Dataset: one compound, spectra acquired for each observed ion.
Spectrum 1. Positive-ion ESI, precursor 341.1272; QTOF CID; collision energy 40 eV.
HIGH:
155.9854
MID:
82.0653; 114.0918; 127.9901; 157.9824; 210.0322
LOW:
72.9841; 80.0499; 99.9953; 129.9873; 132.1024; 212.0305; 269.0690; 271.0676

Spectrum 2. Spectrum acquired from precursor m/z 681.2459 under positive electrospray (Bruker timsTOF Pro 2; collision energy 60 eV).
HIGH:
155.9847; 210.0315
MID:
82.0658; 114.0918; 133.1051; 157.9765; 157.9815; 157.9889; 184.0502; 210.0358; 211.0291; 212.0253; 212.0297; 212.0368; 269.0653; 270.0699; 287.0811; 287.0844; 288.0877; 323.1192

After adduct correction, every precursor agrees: 340.1199 from 341.1272 as [M+H]+; 340.1193 from 681.2459 as [2M+H]+.
Question: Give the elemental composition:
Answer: C16H21ClN2O4
Question: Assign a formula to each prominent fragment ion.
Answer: from the [M+H]+ precursor, 210.0322 C10H9ClNO2+; 155.9854 C6H3ClNO2+; 127.9901 C5H3ClNO+; 114.0918 C6H12NO+; 82.0653 C5H8N+
Question: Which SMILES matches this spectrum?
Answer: c1(C(=O)N2CC(OC)CC2CO)cnc(OCC2CC2)c(Cl)c1
